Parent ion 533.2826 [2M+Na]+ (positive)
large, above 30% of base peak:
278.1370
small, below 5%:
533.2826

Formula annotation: C13H21NO4. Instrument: Bruker timsTOF Pro 2. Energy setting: stepped 20/40/60 eV. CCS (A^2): 214.8.
